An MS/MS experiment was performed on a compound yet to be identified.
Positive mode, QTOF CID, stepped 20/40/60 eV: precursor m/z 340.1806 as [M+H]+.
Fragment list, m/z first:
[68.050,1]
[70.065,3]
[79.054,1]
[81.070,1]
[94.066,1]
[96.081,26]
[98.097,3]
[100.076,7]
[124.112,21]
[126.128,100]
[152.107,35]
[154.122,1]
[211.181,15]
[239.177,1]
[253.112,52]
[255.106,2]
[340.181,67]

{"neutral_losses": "C4H9NO (morpholine) to 253.112", "formula": "C15H25N5O2S", "smiles": "O=C(CN1CCC(CCN2CCOCC2)CC1)Nc1nncs1"}
